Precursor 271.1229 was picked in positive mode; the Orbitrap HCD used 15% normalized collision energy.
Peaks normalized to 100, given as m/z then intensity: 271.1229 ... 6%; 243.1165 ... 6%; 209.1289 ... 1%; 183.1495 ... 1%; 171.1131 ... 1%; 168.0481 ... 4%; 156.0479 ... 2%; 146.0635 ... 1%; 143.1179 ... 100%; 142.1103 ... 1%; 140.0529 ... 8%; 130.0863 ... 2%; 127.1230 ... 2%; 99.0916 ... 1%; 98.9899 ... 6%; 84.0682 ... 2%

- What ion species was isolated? [M+H]+
- Molecule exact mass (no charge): 270.1150
- Precursor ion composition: C11H19N4O2S+
- Determine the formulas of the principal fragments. 143.1179 C7H15N2O+
- Annotation, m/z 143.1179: C7H15N2O+
- Which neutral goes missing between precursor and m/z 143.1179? C4H4N2OS
- Which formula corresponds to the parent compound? C11H18N4O2S
- Degree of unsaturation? 5
- Moieties: amide, alcohol, tertiary amine, piperazine
- Which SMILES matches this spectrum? Cc1nnsc1C(=O)N1CCN(CC(C)O)CC1
